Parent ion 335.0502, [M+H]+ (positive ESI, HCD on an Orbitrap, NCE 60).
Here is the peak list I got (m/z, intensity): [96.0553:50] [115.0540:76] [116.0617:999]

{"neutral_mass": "334.0429", "formula": "C14H15BrN4O", "fragments": "116.0617 C9H8+, 115.0540 C9H7+, 96.0553 C4H6N3+", "smiles": "CC(NC(=O)C1(c2cccc(Br)c2)CC1)c1ncn[nH]1"}
